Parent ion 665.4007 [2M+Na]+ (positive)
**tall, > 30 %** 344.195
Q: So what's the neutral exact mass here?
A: 321.2052
Q: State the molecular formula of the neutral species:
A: C17H27N3O3
Q: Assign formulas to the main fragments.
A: 344.195 C17H27N3NaO3+
Q: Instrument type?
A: Bruker timsTOF Pro 2
Q: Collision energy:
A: 40 eV
Q: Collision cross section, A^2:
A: 252.4
